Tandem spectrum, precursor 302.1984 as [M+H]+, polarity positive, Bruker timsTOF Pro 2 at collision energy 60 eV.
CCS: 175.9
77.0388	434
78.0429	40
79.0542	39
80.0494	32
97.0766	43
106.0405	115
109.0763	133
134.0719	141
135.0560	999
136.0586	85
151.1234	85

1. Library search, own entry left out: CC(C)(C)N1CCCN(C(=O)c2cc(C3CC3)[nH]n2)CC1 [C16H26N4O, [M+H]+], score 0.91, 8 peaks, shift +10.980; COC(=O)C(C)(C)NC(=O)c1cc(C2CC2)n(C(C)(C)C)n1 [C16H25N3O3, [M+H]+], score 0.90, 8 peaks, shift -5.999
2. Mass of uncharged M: 301.1903
3. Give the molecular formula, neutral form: C16H23N5O
4. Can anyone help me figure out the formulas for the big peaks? 135.0560 C7H7N2O+, 134.0719 C7H8N3+, 109.0763 C6H9N2+
5. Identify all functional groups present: amide, pyrazole
6. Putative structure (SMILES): Cc1cc(C)n(CC(C)CNC(=O)c2cc(C3CC3)[nH]n2)n1
7. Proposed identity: 5-cyclopropyl-N-[3-(3,5-dimethyl-1H-pyrazol-1-yl)-2-methylpropyl]-1H-pyrazole-3-carboxamide
